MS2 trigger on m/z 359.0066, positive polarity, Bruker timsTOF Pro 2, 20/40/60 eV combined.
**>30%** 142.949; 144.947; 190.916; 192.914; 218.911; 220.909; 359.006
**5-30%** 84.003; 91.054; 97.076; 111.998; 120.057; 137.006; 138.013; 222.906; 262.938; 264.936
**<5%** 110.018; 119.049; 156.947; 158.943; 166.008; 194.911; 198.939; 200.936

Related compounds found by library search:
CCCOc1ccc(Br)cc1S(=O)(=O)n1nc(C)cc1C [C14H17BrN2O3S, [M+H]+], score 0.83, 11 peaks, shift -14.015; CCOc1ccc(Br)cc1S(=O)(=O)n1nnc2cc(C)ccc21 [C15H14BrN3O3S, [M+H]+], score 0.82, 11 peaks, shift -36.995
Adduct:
[M+H]+
Neutral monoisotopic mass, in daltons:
357.9987
Chemical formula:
C13H15BrN2O3S
What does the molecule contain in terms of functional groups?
benzene ring; pyrazole; aryl bromide
Suggested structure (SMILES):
CCOc1ccc(Br)cc1S(=O)(=O)n1nc(C)cc1C
What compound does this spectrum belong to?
1-(5-bromo-2-ethoxybenzenesulfonyl)-3,5-dimethyl-1H-pyrazole
